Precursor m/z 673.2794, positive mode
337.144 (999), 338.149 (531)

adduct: [2M+H]+
formula: C14H20N6O2S
instrument: Bruker timsTOF Pro 2
collision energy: 20 eV
ccs: 283.2
